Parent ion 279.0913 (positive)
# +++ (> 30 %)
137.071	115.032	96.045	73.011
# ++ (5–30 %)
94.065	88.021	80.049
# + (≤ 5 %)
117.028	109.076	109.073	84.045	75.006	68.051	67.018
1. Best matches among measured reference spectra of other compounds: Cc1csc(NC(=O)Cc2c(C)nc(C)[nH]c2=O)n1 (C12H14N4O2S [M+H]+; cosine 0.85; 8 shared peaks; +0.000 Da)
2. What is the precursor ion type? [M+H]+
3. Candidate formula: C12H14N4O2S
4. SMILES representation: Cc1nc(C)c(CC(=O)Nc2ncc(C)s2)c(=O)[nH]1
5. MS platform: Bruker timsTOF Pro 2
6. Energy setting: 60 eV
7. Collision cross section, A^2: 161.0
